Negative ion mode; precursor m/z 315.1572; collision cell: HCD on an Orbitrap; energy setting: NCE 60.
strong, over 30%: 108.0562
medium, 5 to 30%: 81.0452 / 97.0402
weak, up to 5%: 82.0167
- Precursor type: [M-H]-
- Possible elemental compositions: C15H28N2OS2 (+0.5 ppm), C15H20N6O2 (-0.9 ppm), C10H21ClN10 (+1.8 ppm); 13 CHNOPSFCl formulas within 5 ppm
- Neutral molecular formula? C15H20N6O2
- Give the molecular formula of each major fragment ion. 108.0562 C5H6N3-; 97.0402 C4H5N2O-; 81.0452 C4H5N2-
- Functional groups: urea; pyrazole; pyrimidine
- Resolved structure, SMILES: Cc1ncc(NC(=O)NC2CCCC2Oc2cnn(C)c2)cn1
- Common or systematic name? rac-3-[(1R,2S)-2-[(1-methyl-1H-pyrazol-4-yl)oxy]cyclopentyl]-1-(2-methylpyrimidin-5-yl)urea
